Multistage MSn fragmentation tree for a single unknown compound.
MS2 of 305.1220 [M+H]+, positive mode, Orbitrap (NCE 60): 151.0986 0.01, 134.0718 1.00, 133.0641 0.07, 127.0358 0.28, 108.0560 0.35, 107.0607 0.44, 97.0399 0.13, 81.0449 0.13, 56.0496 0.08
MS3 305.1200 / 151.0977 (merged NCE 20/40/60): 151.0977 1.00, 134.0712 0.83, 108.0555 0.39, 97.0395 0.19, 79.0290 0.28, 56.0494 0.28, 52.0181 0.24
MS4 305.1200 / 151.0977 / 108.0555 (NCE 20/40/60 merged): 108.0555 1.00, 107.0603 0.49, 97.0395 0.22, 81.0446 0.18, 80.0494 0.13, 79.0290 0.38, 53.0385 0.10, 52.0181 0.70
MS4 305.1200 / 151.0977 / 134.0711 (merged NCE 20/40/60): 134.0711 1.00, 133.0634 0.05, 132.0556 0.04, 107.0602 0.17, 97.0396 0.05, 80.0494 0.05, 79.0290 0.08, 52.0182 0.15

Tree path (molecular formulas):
C15H15F2N4O+, minus C8H4F2O gives C7H11N4+, minus C2H5N gives C5H6N3+
C15H15F2N4O+, minus C8H4F2O gives C7H11N4+, minus H3N gives C7H8N3+
Give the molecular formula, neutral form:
C15H14F2N4O
Write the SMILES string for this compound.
O=C(Cc1ccc(F)cc1F)NC1CN(c2cnccn2)C1
